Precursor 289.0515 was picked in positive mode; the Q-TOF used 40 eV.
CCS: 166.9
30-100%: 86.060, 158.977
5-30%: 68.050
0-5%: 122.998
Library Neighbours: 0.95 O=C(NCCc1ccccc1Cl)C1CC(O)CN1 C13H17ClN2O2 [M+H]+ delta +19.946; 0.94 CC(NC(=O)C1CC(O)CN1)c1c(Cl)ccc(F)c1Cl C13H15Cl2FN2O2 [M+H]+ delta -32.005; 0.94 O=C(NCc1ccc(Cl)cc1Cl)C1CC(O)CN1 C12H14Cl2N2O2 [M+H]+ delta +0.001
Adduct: [M+H]+
Formula: C12H14Cl2N2O2
Groups: amide, alcohol, secondary amine, benzene ring, pyrrolidine, aryl chloride
Smiles: C1C(O)CNC1C(=O)NCc1c(Cl)cccc1Cl
